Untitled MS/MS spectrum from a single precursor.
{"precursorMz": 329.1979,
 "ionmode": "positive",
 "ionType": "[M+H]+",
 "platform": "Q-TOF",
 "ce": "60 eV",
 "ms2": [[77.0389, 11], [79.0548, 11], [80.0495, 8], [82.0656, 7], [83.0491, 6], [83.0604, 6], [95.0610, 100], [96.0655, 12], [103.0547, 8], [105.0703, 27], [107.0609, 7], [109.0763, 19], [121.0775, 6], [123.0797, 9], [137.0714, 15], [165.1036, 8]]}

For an [M+H]+ ion, the uncharged species has mass 329.1979 - 1.0073 = 328.1906 Da.
Accurate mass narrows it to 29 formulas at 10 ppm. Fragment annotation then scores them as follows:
C11H24N10S 0.0 ppm, 96%
C18H24N4O2 +2.1 ppm, 96%
C13H25ClN8 +4.7 ppm, 96%
Although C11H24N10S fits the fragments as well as C18H24N4O2 does, the formula is C18H24N4O2 (+2.1 ppm, RDBE 9).
Peak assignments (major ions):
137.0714 C7H9N2O+, loss of C11H16N2O
109.0763 C6H9N2+, loss of C12H16N2O2
105.0703 C8H9+, loss of C10H16N4O2
95.0610 C5H7N2+, loss of C13H18N2O2
77.0389 C6H5+, loss of C12H20N4O2; phenyl
Fragment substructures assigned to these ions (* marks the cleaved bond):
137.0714 *CCOC(*)c1cnn(C)c1
105.0703 *C(C)c1ccccc1
95.0610 *C(*)c1cnn(C)c1
77.0389 *c1ccccc1
The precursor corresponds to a C18H24N4O2 species with structure CC(NC(=O)NC1CCCOC1c1cnn(C)c1)c1ccccc1.
